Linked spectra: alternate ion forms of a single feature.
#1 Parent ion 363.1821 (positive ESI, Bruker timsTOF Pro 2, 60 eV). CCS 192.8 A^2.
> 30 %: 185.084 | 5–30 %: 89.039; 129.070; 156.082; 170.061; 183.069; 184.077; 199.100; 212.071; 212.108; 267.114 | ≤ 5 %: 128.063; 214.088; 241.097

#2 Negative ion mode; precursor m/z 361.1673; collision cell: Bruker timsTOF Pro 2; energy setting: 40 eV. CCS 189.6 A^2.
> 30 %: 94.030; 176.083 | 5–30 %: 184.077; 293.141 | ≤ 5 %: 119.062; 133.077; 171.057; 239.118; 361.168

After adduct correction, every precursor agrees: 362.1748 from 363.1821 as [M+H]+, 362.1746 from 361.1673 as [M-H]-.
Formula: C21H22N4O2
Fragments: from the [M-H]- precursor, 293.141 C17H17N4O-, 184.077 C12H10NO-, 176.083 C9H10N3O-, 119.062 C7H7N2-, 94.030 C5H4NO-
Smiles: C1CCC(c2cn[nH]c2)N(C(=O)c2ccc(C)c(Oc3ccncc3)c2)C1
Name: 4-{2-methyl-5-[2-(1H-pyrazol-4-yl)piperidine-1-carbonyl]phenoxy}pyridine
